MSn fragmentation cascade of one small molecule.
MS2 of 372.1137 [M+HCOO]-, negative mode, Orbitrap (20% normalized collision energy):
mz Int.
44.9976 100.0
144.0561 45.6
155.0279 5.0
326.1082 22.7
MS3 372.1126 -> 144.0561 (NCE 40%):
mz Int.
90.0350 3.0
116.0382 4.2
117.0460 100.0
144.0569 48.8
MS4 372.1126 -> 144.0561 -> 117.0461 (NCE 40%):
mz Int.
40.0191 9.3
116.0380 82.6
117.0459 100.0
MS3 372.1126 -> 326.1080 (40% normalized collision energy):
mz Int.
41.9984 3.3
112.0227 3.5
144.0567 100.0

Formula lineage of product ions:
C17H18N5O3S- -(CH2O2)-> C16H16N5OS-
FORMULA	C16H17N5OS
SMILES	O=C(NCCn1cc(-c2ccncc2)cn1)NCc1cccs1
